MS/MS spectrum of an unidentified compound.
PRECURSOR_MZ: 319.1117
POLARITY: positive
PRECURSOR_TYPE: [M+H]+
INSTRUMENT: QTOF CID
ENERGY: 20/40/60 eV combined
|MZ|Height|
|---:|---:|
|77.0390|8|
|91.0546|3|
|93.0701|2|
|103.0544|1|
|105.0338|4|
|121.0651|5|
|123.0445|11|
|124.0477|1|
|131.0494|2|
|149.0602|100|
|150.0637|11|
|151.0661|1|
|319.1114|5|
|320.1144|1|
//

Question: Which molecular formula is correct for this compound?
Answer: C16H18N2O3S
Question: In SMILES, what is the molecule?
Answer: c1csc(C2CN(Cc3ccc4c(c3)OCCO4)CCO2)n1
Question: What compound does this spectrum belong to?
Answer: 4-[(2,3-dihydro-1,4-benzodioxin-6-yl)methyl]-2-(1,3-thiazol-2-yl)morpholine
